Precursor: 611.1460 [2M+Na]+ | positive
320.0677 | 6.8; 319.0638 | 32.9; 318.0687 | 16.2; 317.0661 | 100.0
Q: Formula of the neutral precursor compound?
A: C14H15ClN2O3
Q: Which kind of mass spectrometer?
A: Bruker timsTOF Pro 2
Q: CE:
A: 40 eV
Q: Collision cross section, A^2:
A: 255.3
